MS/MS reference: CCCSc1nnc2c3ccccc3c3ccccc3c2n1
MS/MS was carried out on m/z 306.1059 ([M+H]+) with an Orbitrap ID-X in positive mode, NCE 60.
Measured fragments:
abundant, 30-100%: m/z 205.0761
less abundant, 5-30%: m/z 206.0838 232.0872 [C15H10N3+] 264.0589 [C15H10N3S+]
low abundance, 0-5%: m/z 180.0809 218.0841 237.0483
